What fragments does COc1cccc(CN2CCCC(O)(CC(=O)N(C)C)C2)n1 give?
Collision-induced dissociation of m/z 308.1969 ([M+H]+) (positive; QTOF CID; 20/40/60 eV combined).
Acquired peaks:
308.198: 100
290.187: 81
217.134: 71
122.060: 55
96.081: 33
94.066: 17
152.106: 14
245.129: 14
151.087: 12
77.039: 10
124.076: 8
CCS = 172.3
